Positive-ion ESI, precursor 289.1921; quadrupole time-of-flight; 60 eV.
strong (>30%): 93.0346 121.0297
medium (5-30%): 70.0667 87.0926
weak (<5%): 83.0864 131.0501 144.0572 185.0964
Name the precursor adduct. [M+H]+. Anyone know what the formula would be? C17H24N2O2. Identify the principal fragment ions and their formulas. 121.0297 C7H5O2+, 93.0346 C6H5O+, 87.0926 C4H11N2+, 70.0667 C4H8N+. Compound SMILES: NC1CCN(C(=O)c2ccccc2OC2CCCCC2)C1.
